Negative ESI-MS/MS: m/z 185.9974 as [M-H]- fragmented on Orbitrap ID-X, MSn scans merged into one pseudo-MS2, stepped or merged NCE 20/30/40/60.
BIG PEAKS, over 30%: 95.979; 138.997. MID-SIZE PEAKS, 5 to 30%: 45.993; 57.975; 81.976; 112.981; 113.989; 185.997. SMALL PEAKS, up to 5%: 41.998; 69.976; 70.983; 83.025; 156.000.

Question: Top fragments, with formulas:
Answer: 156.000 C5H4N2O2S-; 138.997 C5H3N2OS-; 113.989 C3H2N2OS-; 112.981 C3HN2OS-; 95.979 C3N2S-; 81.976 C3NS-; 45.993 NO2-; 41.998 CNO-
Question: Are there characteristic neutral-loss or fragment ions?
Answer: 41.998 = cyanate
Question: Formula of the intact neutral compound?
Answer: C5H5N3O3S
Question: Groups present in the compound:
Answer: amide, nitro, thiazole
Question: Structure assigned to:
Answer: Nithiamide
Question: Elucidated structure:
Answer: CC(=O)Nc1ncc([N+](=O)[O-])s1
